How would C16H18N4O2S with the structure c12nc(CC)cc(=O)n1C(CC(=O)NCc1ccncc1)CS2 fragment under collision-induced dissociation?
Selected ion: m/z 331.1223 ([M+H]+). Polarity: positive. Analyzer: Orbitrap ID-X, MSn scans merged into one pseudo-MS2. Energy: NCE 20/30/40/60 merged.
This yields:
54.0338;13 "C3H4N+",65.0385;35,92.0493;78 "C6H6N+",136.0756;50,175.0866;47 "C10H11N2O+",195.0586;25 "C9H11N2OS+",223.0536;100 "C10H11N2O2S+",331.1224;39 "C16H19N4O2S+"
